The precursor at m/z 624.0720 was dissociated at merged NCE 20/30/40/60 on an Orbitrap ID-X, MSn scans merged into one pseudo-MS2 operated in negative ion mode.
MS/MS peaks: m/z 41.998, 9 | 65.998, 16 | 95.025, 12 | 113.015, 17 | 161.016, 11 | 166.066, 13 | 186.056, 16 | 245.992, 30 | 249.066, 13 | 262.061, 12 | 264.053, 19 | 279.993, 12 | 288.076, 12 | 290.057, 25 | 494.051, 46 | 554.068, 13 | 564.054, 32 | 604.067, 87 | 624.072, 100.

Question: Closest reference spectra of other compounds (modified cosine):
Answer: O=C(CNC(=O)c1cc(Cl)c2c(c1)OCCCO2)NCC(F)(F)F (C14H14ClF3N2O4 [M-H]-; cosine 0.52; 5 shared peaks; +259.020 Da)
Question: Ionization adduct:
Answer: [M-H]-
Question: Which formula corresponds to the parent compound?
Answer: C26H17ClF9N3O3
Question: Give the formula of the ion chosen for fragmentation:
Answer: C26H16ClF9N3O3-
Question: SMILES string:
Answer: O=C(CNC(=O)c1ccc(C2=NOC(c3cc(Cl)cc(C(F)(F)F)c3)(C(F)(F)F)C2)c2ccccc12)NCC(F)(F)F
Question: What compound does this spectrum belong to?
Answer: Afoxolaner
